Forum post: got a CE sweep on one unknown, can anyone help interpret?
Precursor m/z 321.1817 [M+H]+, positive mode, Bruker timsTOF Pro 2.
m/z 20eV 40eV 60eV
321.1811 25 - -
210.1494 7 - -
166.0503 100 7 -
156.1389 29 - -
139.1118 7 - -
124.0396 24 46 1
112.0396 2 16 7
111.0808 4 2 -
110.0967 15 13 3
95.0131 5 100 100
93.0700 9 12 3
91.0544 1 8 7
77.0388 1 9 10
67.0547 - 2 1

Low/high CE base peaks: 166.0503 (C8H8NO3+) / 95.0131 (C5H3O2+).
Chemical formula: C17H24N2O4
What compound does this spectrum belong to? N-{3-ethoxyspiro[3.3]heptan-1-yl}-3-[(furan-2-yl)formamido]propanamide
Top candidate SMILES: CCOC1CC(NC(=O)CCNC(=O)c2ccco2)C12CCC2
